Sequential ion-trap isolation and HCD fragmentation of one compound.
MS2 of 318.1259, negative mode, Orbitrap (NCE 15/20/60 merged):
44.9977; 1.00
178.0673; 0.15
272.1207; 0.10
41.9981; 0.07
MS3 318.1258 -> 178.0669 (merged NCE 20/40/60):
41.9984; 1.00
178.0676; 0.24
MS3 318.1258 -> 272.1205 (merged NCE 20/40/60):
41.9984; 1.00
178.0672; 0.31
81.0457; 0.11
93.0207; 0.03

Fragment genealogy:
C16H17FN3O3- -(C6H8N2O2)-> C10H9FNO-
C16H17FN3O3- -(CH2O2)-> C15H15FN3O-
{"adduct": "[M+HCOO]-", "formula": "C15H16FN3O", "smiles": "Cc1[nH]ncc1CNC(=O)C1CC1c1ccc(F)cc1"}
